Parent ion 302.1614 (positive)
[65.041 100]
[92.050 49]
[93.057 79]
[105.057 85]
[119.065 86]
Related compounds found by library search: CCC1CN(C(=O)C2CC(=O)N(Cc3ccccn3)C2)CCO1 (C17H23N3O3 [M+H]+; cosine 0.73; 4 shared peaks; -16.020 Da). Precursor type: [M+H]+. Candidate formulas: C7H21ClFN9O (-0.1 ppm), C15H19N5O2 (+0.8 ppm), C14H24ClN3O2 (-5.3 ppm), C14H23NO6 (+5.3 ppm), C8H24FN7S2 (+7.5 ppm); 23 CHNOPSFCl formulas within 10 ppm. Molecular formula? C15H19N5O2. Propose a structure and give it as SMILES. O=C(COC1CCCCC1)Nc1cccc(-c2nnn[nH]2)c1. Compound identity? 2-(cyclohexyloxy)-N-[3-(1H-1,2,3,4-tetrazol-5-yl)phenyl]acetamide. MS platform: Bruker timsTOF Pro 2. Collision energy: 60 eV. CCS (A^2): 259.6.
